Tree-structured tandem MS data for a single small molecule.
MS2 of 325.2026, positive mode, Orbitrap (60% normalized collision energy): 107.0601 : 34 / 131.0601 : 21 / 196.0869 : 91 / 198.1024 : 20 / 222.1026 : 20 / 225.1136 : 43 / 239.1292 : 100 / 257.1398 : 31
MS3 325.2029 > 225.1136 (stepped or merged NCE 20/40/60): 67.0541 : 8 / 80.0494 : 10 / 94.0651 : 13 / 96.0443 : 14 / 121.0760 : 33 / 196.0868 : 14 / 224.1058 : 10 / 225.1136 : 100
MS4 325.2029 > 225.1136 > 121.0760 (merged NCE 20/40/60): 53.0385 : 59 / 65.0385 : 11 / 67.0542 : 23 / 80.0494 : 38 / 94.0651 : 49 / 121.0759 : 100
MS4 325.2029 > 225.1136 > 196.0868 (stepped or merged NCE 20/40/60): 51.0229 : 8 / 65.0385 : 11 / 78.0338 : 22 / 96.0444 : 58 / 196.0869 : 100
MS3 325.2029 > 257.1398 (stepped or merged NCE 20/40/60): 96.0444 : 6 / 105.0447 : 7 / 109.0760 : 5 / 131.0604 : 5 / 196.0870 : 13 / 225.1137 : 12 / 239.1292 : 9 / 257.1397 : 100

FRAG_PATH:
C19H25N4O+ -(C6H12O)-> C13H13N4+ -(C6H4N2)-> C7H9N2+
C19H25N4O+ -(C6H12O)-> C13H13N4+ -(CH3N)-> C12H10N3+
C19H25N4O+ -(C5H8)-> C14H17N4O+
1. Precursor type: [M+H]+
2. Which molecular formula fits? C19H24N4O
3. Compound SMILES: C1CCc2c1nc(-c1ccccn1)nc2N1CCOC(C(C)C)C1
